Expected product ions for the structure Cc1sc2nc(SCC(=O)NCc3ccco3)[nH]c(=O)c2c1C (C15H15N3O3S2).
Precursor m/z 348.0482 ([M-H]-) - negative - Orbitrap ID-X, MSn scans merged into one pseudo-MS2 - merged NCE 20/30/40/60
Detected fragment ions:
(41.0144 0.23)  (41.9984 0.07)[CNO-]  (96.0455 0.02)[C5H6NO-]  (121.0408 0.21)  (124.0227 0.02)[C6H6NS-]
(151.0335 0.05)[C7H7N2S-]  (152.0175 0.20)[C7H6NOS-]  (179.0283 0.06)[C8H7N2OS-]  (194.0392 1.00)  (223.0004 0.04)[C9H7N2OS2-]
(225.0162 0.16)[C9H9N2OS2-]  (250.9952 0.14)[C10H7N2O2S2-]  (256.0550 0.05)  (274.0655 0.57)  (348.0483 0.03)[C15H14N3O3S2-]
